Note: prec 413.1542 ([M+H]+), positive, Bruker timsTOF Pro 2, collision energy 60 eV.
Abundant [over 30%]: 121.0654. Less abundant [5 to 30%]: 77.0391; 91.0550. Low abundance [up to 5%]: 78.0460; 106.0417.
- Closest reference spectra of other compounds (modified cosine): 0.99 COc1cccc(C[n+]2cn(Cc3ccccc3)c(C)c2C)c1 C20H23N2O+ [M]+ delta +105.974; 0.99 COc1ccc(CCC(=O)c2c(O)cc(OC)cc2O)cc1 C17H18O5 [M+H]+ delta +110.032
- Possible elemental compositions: C13H25ClN6O7 (-1.0 ppm), C22H24N2O4S (+3.0 ppm), C13H28Cl2F2N4O4 (+3.3 ppm), C19H34Cl2OS2 (+10.0 ppm); 178 CHNOPSFCl formulas within 10 ppm
- Predicted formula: C22H24N2O4S
- Major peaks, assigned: 121.0654 C8H9O+; 91.0550 C7H7+; 77.0391 C6H5+
- Predicted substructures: sulfone; methoxy; tertiary amine; benzene ring
- Candidate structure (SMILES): O=S1(=O)CCC(N(Cc2ccc(OC)cc2)Cc2ncc(-c3ccccc3)o2)C1
- Identity: 3-{[(4-methoxyphenyl)methyl][(5-phenyl-1,3-oxazol-2-yl)methyl]amino}-1lambda6-thiolane-1,1-dione
